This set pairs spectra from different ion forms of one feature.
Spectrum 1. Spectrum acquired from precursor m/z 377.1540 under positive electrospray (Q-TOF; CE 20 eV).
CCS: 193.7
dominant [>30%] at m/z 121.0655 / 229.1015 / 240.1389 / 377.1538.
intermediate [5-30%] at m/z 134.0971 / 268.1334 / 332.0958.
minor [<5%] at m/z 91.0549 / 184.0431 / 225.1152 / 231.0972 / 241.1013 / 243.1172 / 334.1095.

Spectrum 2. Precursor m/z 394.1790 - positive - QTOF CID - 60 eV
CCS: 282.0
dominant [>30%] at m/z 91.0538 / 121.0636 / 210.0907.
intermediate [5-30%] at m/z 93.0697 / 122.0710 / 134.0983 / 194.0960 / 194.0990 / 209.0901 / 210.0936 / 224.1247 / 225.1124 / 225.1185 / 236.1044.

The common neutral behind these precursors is 376.1467 from 377.1540 as [M+H]+, 376.1452 from 394.1790 as [M+NH4]+.
- Write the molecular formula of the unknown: C19H24N2O4S
- MS2 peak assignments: from the [M+NH4]+ precursor, 121.0636 C8H9O+; 93.0697 C7H9+; 91.0538 C7H7+
- Structure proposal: COc1ccccc1CC(=O)Nc1cc(S(=O)(=O)N(C)C)cc(C)c1C
